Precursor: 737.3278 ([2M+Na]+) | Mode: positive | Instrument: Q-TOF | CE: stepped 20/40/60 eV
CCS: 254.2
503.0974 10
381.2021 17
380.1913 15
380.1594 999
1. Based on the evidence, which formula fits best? C19H23N3O4
